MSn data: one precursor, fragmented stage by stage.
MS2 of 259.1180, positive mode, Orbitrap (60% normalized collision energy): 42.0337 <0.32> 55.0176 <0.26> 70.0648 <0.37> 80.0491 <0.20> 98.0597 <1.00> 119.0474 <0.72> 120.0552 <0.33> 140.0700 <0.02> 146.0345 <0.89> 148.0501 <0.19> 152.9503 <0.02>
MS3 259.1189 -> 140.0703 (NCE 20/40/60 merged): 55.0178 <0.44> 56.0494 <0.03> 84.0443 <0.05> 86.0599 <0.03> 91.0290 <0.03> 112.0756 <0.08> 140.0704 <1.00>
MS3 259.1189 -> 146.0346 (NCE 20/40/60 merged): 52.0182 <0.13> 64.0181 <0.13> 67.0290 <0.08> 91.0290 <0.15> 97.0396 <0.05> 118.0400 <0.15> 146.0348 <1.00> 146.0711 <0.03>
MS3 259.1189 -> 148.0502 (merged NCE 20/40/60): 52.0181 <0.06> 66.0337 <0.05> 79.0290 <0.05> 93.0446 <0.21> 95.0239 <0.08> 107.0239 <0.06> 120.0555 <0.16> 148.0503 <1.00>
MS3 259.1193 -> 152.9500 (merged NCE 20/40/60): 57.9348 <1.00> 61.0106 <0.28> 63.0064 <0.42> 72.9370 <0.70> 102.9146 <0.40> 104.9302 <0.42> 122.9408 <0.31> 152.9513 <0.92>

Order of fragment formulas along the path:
C13H15N4O2+ -(C6H5N3)-> C7H10NO2+
C13H15N4O2+ -(C6H11NO)-> C7H4N3O+
C13H15N4O2+ -(C6H9NO)-> C7H6N3O+
1. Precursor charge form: [M+H]+
2. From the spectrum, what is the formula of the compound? C13H14N4O2
3. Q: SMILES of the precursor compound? O=C(c1cnn2ccncc12)N1CCOCC12CC2
